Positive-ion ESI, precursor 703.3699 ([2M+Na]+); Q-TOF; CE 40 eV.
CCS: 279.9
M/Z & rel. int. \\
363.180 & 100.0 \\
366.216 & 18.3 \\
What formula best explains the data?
C19H24N4O2
Looking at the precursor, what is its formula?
C38H48N8NaO4+
